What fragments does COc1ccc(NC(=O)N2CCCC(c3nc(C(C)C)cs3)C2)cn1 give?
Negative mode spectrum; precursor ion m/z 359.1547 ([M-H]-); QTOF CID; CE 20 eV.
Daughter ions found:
108.0333	38	C5H4N2O-
123.0563	100	C6H7N2O-
235.0915	6	C12H15N2OS-
359.1552	32	C18H23N4O2S-
